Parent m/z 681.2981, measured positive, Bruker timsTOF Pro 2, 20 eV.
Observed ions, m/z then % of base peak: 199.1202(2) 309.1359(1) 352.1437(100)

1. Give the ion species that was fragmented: [2M+Na]+
2. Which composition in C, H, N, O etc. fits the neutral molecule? C18H20FN3O2
3. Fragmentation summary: 352.1437 C18H20FN3NaO2+
